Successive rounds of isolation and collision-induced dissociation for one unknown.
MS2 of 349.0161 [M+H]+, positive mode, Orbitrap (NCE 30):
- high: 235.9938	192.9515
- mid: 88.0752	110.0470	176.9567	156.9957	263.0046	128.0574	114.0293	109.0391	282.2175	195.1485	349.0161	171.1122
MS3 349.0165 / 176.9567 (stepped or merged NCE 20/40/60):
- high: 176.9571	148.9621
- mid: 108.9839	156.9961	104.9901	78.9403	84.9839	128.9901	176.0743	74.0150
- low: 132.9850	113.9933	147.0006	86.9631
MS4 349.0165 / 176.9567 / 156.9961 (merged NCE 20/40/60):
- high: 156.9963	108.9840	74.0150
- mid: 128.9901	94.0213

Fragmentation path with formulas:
C11H11ClFN4O4S+, minus C5H8N4O3 gives C6H3ClFOS+
Question: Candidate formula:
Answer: C11H10ClFN4O4S
Question: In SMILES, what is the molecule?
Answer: O=C(O)c1cn(CCNS(=O)(=O)c2ccc(F)c(Cl)c2)nn1
